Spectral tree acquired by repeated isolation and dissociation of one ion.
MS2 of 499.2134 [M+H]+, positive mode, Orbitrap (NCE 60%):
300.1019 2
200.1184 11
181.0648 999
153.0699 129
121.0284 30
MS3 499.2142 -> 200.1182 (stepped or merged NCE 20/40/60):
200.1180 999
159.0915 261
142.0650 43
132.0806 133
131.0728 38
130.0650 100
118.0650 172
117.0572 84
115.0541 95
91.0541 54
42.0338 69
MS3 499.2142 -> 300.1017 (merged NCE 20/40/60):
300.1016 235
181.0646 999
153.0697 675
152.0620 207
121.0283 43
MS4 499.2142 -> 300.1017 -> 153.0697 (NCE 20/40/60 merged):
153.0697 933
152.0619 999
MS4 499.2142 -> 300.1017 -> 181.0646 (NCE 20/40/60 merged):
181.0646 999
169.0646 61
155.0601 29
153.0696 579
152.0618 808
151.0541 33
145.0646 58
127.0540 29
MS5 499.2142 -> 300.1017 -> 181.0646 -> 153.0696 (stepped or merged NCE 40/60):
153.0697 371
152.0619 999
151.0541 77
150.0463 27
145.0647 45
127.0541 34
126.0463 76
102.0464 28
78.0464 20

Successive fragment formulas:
C32H27N4O2+ -(C20H13NO2)-> C12H14N3+
C32H27N4O2+ -(C12H13N3)-> C20H14NO2+ -(C8H5NO2)-> C12H9+
C32H27N4O2+ -(C12H13N3)-> C20H14NO2+ -(C7H5NO)-> C13H9O+ -(CO)-> C12H9+
FORMULA	C32H26N4O2
SMILES	Cc1nc2c([nH]1)CCN(C(=O)c1ccc(NC(=O)c3ccccc3-c3ccccc3)cc1)c1ccccc1-2
NAME	Conivaptan
